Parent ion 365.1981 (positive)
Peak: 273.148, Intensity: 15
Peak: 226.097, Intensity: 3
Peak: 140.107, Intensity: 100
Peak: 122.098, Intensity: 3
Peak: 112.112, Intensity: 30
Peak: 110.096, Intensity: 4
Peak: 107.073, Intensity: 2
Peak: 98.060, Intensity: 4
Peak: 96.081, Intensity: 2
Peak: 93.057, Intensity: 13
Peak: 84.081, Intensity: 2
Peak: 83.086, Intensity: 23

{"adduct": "[M+H]+", "formula": "C21H24N4O2", "fragments": "273.148 C15H19N3O2+, 112.112 C7H14N+, 110.096 C7H12N+, 93.057 C6H7N+, 83.086 C6H11+", "smiles": "C1(c2nc(-c3cccc(OCc4cccnc4)c3)no2)CCN(C)C(C)C1", "name": "3-[(3-{5-[(2S,4S)-1,2-dimethylpiperidin-4-yl]-1,2,4-oxadiazol-3-yl}phenoxy)methyl]pyridine", "instrument": "Bruker timsTOF Pro 2", "collision_energy": "40 eV", "ccs": "182.0"}
